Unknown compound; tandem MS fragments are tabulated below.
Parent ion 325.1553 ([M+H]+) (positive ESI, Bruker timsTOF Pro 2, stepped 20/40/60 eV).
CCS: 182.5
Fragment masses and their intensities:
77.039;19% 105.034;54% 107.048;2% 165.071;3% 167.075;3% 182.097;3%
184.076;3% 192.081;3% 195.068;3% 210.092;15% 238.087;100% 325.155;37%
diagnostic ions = 105.034 = benzoyl, 77.039 = phenyl
formula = C19H20N2O3
rdbe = 11
smiles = COC1CN(C(=O)c2ccc(C)c(NC(=O)c3ccccc3)c2)C1
